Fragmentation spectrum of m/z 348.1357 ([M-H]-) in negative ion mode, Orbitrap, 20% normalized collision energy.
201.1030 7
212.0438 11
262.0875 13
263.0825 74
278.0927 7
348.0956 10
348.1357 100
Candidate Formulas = C20H19N3O3 (+1.0 ppm), C17H26ClF2NS (-3.7 ppm), C11H25ClFN3O6 (+4.0 ppm); 32 CHNOPSFCl formulas within 5 ppm
Formula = C20H19N3O3
Fragments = 263.0825 C16H11N2O2-, 262.0875 C17H12NO2-, 201.1030 C12H13N2O-
Smiles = CNC(=O)C1Cc2c([nH]c3ccccc23)C(c2ccc3c(c2)OCO3)N1
